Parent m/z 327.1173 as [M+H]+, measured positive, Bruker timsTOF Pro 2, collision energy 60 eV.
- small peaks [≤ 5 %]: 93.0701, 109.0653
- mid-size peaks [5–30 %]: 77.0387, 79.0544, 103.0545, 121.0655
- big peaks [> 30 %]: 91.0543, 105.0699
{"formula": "C18H18N2O2S", "fragments": "105.0699 C8H9+, 103.0545 C8H7+, 91.0543 C7H7+, 79.0544 C6H7+, 77.0387 C6H5+", "diagnostic_ions": "91.0543 = benzyl/tropylium, 77.0387 = phenyl", "groups": "methoxy; thioether; benzene ring", "smiles": "COc1ccccc1Cc1nnc(SC(C)c2ccccc2)o1"}
